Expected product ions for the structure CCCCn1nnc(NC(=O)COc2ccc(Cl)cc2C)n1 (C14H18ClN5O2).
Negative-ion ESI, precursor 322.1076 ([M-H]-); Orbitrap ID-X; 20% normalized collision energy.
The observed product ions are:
strong (>30%): 141.010
medium (5-30%): 236.095 294.100 113.071
